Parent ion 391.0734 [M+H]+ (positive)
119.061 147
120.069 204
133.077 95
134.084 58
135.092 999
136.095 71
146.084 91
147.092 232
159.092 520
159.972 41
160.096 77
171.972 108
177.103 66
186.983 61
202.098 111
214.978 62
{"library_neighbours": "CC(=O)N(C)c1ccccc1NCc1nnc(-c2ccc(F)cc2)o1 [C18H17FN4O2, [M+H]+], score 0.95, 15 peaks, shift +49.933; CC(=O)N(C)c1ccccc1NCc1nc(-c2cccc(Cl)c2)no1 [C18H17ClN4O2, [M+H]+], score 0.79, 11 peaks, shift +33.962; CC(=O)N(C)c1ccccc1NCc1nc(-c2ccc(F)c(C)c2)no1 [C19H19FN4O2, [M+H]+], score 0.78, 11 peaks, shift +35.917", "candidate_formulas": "C18H16Cl2N4O2 (+2.8 ppm), C12H16FN6O4PS (-3.6 ppm), C12H20ClF5O4S (-7.6 ppm), C11H20ClF5N2OS2 (+9.1 ppm); 218 CHNOPSFCl formulas within 10 ppm", "formula": "C18H16Cl2N4O2", "rdbe": "12", "groups": "amide, aniline nitrogen, benzene ring, aryl chloride", "smiles": "CC(=O)N(C)c1ccccc1NCc1nnc(-c2ccc(Cl)cc2Cl)o1", "instrument": "Bruker timsTOF Pro 2", "collision_energy": "40 eV", "ccs": "190.2"}
